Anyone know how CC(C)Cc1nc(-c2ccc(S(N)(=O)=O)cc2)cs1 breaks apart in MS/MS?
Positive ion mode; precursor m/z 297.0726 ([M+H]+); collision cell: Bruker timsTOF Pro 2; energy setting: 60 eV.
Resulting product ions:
89.039 ... 83; 91.055 ... 142; 133.011 ... 97; 134.019 ... 999; 136.018 ... 71; 173.030 ... 72 <C10H7NS+>; 174.038 ... 330 <C10H8NS+>; 175.045 ... 175 <C10H9NS+>
Collision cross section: 173.5
